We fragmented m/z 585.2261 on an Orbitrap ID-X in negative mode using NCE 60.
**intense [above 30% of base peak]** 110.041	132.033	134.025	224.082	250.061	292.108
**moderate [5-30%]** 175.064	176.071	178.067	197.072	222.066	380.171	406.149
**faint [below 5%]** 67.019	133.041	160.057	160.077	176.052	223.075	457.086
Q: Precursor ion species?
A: [M-H]-
Q: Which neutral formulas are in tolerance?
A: C23H35FN8O7S (+0.1 ppm), C31H31FN6O5 (-1.1 ppm), C32H35FN6S2 (-2.5 ppm), C19H37F3N4O13 (+4.2 ppm); 307 CHNOPSFCl formulas within 5 ppm
Q: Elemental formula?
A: C31H31FN6O5
Q: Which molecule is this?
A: Tyrosine kinase inhibitor
Q: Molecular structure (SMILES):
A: c12cc(C(=O)NCCN3CCOCC3)[nH]c1nccc2Oc1ccc(NC(=O)C2(C(=O)Nc3ccc(F)cc3)CC2)cc1
